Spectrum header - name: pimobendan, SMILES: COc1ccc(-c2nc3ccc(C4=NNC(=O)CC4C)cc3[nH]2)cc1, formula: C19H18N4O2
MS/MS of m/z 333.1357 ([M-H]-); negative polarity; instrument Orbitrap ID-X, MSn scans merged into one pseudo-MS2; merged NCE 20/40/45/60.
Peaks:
ms2 <- data.frame(mz = c(166.0404, 204.0559, 205.0637, 207.0554, 208.0633, 222.0664, 223.0742, 233.0584, 247.1105, 274.0848, 275.1050, 290.1161, 302.0796, 303.0874, 318.1108, 333.1341),
  RelativeIntensity = c(49, 25, 285, 28, 25, 53, 23, 234, 32, 76, 110, 114, 159, 32, 1000, 788),
  assignment = c("C10H4N3-", "C13H6N3-", "C13H7N3-", "C13H7N2O-", "C13H8N2O-", NA, NA, "C14H7N3O-", NA, NA, NA, NA, "C17H10N4O2-", "C17H11N4O2-", "C18H14N4O2-", "C19H17N4O2-"))
